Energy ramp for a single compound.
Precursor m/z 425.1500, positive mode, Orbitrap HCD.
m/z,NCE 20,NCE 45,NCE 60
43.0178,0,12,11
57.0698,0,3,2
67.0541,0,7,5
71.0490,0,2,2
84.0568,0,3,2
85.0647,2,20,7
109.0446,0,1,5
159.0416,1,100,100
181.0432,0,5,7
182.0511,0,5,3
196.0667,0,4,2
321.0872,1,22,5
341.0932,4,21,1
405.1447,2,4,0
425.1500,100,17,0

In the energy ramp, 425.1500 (C21H24F3N2O2S+) starts as the base peak and 159.0416 (C8H6F3+) ends as it.
1. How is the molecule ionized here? [M+H]+
2. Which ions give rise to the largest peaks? 341.0932 C16H16F3N2OS+; 321.0872 C16H15F2N2OS+; 159.0416 C8H6F3+; 85.0647 C5H9O+; 43.0178 C2H3O+
3. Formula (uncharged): C21H23F3N2O2S
4. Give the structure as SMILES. O=c1nc(SCc2ccc(C(F)(F)F)cc2)c2c(n1CC1CCCO1)CCCC2
